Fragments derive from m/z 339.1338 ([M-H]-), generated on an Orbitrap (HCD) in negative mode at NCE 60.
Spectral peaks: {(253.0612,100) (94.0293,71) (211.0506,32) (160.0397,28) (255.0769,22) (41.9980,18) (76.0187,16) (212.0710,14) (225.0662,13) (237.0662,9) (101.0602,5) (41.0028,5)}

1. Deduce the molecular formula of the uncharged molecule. C19H20N2O4
2. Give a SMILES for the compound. CC(=O)c1cccc(NC(=O)c2ccc(OC3CCOCC3)nc2)c1
